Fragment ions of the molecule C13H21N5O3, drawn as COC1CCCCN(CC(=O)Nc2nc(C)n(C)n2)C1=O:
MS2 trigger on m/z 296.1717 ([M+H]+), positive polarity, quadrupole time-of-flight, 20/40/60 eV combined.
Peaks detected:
94.0646 / 2; 96.0813 / 16; 98.0969 / 39; 113.0824 / 6; 128.1074 / 74; 156.1024 / 56; 184.0972 / 100; 278.1622 / 8; 296.1705 / 3
Ion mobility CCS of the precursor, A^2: 232.6
